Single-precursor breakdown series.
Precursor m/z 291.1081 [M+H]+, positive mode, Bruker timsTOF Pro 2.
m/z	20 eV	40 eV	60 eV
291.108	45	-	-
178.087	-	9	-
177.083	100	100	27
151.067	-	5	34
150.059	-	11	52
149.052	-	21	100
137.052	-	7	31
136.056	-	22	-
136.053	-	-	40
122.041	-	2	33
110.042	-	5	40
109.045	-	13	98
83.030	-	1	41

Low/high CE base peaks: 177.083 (C10H10FN2+) / 149.052 (C8H6FN2+).
FRAGMENTS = 177.083 C10H10FN2+, 151.067 C8H8FN2+, 150.059 C8H7FN2+, 149.052 C8H6FN2+, 137.052 C7H6FN2+, 109.045 C7H6F+
FORMULA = C14H15FN4S
SMILES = CCn1c(CSc2nccn2C)nc2c(F)cccc21
NAME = 1-ethyl-4-fluoro-2-{[(1-methyl-1H-imidazol-2-yl)sulfanyl]methyl}-1H-1,3-benzodiazole
